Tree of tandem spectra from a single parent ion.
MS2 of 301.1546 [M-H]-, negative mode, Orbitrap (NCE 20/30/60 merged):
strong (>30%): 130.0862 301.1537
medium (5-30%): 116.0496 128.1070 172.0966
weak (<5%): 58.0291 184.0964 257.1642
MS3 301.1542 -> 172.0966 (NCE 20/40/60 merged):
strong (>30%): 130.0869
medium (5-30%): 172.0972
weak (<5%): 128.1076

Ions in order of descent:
C17H21N2O3- -(C9H7N)-> C8H14NO3-
Molecular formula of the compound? C17H22N2O3. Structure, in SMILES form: CCCCC(NC(=O)CCc1c[nH]c2ccccc12)C(=O)O.
